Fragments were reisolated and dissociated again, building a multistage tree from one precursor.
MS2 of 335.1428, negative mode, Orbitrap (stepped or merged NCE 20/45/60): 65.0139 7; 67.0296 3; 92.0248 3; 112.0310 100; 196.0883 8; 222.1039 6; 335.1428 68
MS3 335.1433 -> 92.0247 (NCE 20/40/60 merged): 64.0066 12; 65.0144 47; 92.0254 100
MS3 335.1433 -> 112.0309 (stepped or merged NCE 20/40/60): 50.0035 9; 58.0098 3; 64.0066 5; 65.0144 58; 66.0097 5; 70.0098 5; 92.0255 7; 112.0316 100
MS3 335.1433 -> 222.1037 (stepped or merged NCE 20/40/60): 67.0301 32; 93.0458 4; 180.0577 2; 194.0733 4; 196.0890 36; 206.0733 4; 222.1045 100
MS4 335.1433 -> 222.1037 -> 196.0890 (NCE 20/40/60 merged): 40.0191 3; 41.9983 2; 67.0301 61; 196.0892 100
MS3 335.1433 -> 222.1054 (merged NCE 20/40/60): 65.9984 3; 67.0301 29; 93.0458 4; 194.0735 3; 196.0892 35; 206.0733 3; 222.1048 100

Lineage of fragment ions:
C15H17F2N6O- -(C11H15F2N3O)-> C4H2N3-
C15H17F2N6O- -(C11H14FN3O)-> C4H3FN3-
C15H17F2N6O- -(C4H4FN3)-> C11H13FN3O-
Precursor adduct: [M-H]-. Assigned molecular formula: C15H18F2N6O. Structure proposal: N1(c2nc(C(C)C)c(F)c(=O)[nH]2)CCN(c2ncncc2F)CC1.
